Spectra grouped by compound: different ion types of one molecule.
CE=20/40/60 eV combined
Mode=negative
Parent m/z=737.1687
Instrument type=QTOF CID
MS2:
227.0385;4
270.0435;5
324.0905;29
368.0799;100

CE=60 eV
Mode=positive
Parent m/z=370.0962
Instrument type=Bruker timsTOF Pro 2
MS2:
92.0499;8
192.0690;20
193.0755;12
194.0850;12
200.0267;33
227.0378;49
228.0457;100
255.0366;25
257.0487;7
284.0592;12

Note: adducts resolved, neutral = 369.0880 from 737.1687 as [2M-H]-, 369.0889 from 370.0962 as [M+H]+.
Which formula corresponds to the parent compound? C19H16ClN3O3
What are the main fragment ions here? from the [M+H]+ precursor, 284.0592 C15H11ClN3O+, 257.0487 C14H10ClN2O+, 227.0378 C13H8ClN2+, 193.0755 C13H9N2+, 192.0690 C13H8N2+
What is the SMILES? O=C(O)C1CCN(C(=O)c2ccc3ncn(-c4ccc(Cl)cc4)c3c2)C1
